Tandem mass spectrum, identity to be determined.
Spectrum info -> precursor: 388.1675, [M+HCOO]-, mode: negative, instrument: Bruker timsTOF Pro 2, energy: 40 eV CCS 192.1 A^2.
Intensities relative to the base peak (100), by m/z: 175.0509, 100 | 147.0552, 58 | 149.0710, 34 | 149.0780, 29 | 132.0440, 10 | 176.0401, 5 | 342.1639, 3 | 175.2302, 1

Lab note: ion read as [M+HCOO]-, so M = 388.1675 - 44.9982 = 343.1693 Da.
Elemental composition C19H22FN3O2 (-0.9 ppm, RDBE 10), picked from 43 formulas within 10 ppm.
Candidate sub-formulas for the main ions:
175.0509 C9H7N2O2-, loss of C11H16FNO2
149.0780 C10H10F-, loss of C10H13N3O4
149.0710 C8H9N2O-, loss of C12H14FNO3
147.0552 C8H7N2O-, loss of C12H16FNO3
132.0440 C8H6NO-, loss of C12H17FN2O3
Substructure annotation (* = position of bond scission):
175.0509 *C(=O)NCc1cccc(C(N)=O)c1
149.0780 *CC(C)(C)c1ccc(F)cc1
149.0710 *NCc1cccc(C(N)=O)c1
147.0552 *NCc1cccc(C(N)=O)c1
With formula C19H22FN3O2, the structure that explains the spectrum is CC(C)(CNC(=O)NCc1cccc(C(N)=O)c1)c1ccc(F)cc1.
